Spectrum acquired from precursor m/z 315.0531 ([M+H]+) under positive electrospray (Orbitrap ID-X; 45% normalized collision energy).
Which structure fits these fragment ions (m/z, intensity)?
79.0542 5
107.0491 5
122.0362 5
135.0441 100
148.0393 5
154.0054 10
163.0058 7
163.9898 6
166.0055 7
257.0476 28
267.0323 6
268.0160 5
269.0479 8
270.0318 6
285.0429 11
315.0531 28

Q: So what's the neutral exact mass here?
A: 314.0458
Q: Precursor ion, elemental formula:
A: C16H12ClN2O3+
Q: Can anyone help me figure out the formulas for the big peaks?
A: 285.0429 C15H10ClN2O2+, 257.0476 C14H10ClN2O+, 135.0441 C8H7O2+
Q: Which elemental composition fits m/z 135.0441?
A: C8H7O2+
Q: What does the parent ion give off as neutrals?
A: CH2O (formaldehyde) to 285.0429
Q: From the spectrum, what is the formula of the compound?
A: C16H11ClN2O3
Q: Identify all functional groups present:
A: benzene ring, pyrimidine, aryl chloride
Q: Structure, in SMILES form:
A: O=c1[nH]c(Cc2cccc3c2OCO3)nc2cc(Cl)ccc12
